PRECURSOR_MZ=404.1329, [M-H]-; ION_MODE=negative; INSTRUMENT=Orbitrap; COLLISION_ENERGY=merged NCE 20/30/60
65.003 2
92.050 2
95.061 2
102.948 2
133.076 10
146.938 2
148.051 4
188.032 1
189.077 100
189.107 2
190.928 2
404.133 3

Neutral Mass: 405.1413
Formula: C19H18F3N5O2
Smiles: Cc1cc(C)n(-c2ccc(=O)n(CCNC(=O)c3cccc(C(F)(F)F)c3)n2)n1
